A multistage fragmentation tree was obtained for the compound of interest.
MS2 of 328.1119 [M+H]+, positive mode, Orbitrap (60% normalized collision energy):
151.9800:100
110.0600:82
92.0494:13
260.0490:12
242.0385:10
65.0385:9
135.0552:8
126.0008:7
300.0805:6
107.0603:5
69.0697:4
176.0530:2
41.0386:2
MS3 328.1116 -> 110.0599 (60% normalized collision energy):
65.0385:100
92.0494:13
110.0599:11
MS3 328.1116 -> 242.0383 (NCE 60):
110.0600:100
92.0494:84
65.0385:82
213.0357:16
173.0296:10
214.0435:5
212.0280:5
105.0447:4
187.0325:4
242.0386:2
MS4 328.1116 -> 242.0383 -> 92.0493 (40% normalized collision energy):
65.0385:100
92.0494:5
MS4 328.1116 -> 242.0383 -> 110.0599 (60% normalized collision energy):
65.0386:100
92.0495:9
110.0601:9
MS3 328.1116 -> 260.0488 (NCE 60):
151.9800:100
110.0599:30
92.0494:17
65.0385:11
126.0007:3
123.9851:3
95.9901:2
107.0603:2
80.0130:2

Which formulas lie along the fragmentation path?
C17H18N3O2S+ -(C5H10O)-> C12H8N3OS+ -(C6H2N2OS)-> C6H6N+
C17H18N3O2S+ -(C5H8)-> C12H10N3O2S+
- Neutral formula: C17H17N3O2S
- Structure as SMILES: O=c1c2sccc2n(CC2CCC2)c(=O)n1Cc1ccccn1
